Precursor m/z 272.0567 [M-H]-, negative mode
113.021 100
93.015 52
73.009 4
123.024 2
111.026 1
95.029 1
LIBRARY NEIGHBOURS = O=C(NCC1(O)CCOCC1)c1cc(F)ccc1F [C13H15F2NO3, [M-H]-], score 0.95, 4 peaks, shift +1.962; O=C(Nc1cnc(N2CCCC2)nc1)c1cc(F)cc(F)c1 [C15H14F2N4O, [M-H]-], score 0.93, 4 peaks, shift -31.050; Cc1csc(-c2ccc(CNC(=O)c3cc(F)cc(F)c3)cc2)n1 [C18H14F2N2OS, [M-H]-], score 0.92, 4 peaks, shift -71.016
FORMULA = C12H13F2NO2S
FRAGMENTS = 113.021 C6H3F2-, 93.015 C6H2F-, 73.009 C6H-
SMILES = O=C(NCC1(O)CCSC1)c1cccc(F)c1F
INSTRUMENT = Bruker timsTOF Pro 2
COLLISION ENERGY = 40 eV
CCS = 157.3
